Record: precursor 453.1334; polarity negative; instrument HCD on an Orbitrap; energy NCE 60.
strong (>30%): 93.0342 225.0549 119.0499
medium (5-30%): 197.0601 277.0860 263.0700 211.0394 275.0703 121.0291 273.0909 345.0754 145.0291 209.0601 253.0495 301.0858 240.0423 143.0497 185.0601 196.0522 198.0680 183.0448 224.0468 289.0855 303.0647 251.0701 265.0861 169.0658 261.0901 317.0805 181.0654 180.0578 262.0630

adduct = [M-H]-
neutral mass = 454.1416
formula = C28H22O6
fragments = 345.0754 C21H13O5-; 273.0909 C19H13O2-; 225.0549 C14H9O3-; 211.0394 C13H7O3-; 197.0601 C13H9O2-; 121.0291 C7H5O2-; 119.0499 C8H7O-; 93.0342 C6H5O-
np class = Shikimates and Phenylpropanoids; Stilbenoids; Oligomeric stibenes
smiles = Oc1ccc(C=Cc2cc(O)cc3c2C(c2cc(O)cc(O)c2)C(c2ccc(O)cc2)O3)cc1
name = Epsilon-viniferin
reported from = Vitis vinifera, Gnetum parvifolium, Vitis heyneana and others
